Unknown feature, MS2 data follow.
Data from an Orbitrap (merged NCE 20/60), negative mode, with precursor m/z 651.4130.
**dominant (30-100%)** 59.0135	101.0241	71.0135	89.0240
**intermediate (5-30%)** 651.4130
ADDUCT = [M-H]-
NEUTRAL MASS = 652.4186
DIAGNOSTIC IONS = 59.0135 = acetate or sugar cross-ring ion
FORMULA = C36H60O10
RDBE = 7
SMILES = CC(O)(C(=O)O)C1CCC2(C)C1CCC1(C)C2CCC2C3(C)CCC(O)C(C)(COC4OC(CO)C(O)C(O)C4O)C3CCC21C
NAME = Fumihopaside A
REPORTED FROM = Aspergillus fumigatus
